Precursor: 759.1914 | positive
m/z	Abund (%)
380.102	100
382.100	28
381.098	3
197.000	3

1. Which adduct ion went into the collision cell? [2M+H]+
2. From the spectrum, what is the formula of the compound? C17H18ClN3O5
3. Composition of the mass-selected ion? C34H37Cl2N6O10+
4. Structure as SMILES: COC1CC(c2nnc(C)o2)N(C(=O)c2cc(Cl)c3c(c2)OCCO3)C1
5. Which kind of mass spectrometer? Bruker timsTOF Pro 2
6. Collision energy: 20 eV
7. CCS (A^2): 256.6
